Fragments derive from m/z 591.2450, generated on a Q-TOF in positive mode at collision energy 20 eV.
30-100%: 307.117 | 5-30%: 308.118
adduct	[2M+Na]+
neutral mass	284.1273
formula	C15H16N4O2
